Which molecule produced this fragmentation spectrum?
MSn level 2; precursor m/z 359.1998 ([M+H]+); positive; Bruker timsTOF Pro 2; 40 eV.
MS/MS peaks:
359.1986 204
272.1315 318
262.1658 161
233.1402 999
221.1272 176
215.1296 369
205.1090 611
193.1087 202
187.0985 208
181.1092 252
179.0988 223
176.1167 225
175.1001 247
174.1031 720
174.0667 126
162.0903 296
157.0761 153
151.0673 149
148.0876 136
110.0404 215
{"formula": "C18H23FN6O", "rdbe": "10", "smiles": "CNC(=O)c1nc(C)c(C)c(N2CCC(NCc3ncccc3F)C2)n1"}
